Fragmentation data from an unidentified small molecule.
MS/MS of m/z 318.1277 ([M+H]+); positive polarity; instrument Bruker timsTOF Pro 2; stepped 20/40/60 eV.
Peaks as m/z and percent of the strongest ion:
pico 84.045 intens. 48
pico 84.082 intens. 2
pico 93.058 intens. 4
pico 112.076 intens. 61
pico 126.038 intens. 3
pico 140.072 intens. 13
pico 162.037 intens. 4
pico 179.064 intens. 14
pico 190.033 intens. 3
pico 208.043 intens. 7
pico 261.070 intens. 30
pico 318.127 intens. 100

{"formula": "C16H19N3O2S", "smiles": "C1C(=O)N(CC)CC1C(=O)Nc1ccccc1SCCC#N"}
